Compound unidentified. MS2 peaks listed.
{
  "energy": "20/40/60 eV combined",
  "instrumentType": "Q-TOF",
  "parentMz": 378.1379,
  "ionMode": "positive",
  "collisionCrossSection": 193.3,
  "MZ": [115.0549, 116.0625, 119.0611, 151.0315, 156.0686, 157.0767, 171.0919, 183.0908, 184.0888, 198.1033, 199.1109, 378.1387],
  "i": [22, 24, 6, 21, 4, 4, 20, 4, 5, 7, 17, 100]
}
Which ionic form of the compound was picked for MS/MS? [M+H]+
Formula: C22H20ClN3O
What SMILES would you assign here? c1cc2c(C3=CCN(C(=O)C4(c5cccc(Cl)c5)CC4)CC3)ccnc2[nH]1
